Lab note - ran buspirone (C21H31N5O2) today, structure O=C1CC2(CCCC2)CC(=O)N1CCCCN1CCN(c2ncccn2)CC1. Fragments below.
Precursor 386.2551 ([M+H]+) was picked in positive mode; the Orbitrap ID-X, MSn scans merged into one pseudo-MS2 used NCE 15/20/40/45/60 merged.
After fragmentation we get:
strong (>30%): 122.071 [C6H8N3+] 386.255 [C21H32N5O2+]
medium (5-30%): 97.040 109.101 [C8H13+] 148.087 [C8H10N3+] 150.103 [C8H12N3+] 152.107 [C9H14NO+] 168.102 [C9H14NO2+]
